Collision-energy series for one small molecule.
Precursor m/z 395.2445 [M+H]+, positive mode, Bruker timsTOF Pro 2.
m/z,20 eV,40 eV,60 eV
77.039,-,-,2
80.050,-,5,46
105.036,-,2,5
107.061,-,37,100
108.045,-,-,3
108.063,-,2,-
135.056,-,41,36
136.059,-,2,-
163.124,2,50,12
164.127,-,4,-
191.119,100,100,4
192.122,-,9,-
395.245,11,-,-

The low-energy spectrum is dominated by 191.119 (C11H15N2O+), the high-energy spectrum by 107.061 (C6H7N2+).
1. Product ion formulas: 191.119 C11H15N2O+; 163.124 C10H15N2+; 135.056 C7H7N2O+; 107.061 C6H7N2+; 80.050 C5H6N+
2. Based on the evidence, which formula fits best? C23H30N4O2
3. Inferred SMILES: CC(C)Cn1ncc(C(=O)N2CCCN(C(=O)c3ccccc3)CC2)c1C1CC1
